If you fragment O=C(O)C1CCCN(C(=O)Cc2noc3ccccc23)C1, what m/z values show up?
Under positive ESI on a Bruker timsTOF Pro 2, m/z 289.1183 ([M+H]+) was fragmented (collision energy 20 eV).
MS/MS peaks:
{"ms2": {"84.081": 3,"112.076": 100,"130.087": 8,"132.045": 5,"160.040": 18,"243.113": 4,"271.108": 27,"289.119": 55}}
